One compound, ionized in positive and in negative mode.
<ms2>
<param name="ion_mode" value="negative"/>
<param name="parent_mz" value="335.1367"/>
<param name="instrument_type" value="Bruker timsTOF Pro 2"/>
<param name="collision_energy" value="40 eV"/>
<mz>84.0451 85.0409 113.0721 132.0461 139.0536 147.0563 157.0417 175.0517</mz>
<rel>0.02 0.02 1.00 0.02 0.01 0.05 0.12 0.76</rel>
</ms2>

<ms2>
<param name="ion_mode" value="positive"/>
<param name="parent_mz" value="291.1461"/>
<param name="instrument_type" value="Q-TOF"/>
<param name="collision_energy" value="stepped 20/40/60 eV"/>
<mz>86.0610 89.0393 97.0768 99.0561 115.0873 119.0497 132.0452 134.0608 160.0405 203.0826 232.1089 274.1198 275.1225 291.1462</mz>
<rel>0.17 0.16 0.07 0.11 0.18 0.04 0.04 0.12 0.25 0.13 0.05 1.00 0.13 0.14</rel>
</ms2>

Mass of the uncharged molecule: 290.1385 from 335.1367 as [M+HCOO]-; 290.1388 from 291.1461 as [M+H]+.
Give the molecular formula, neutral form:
C14H18N4O3
Annotated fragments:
from the [M+H]+ precursor, 274.1198 C14H16N3O3+, 160.0405 C9H6NO2+, 115.0873 C5H11N2O+, 89.0393 C7H5+, 86.0610 C4H8NO+
Canonical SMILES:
NC(=O)c1cccc(CNC(=O)N2CCNC(=O)CC2)c1
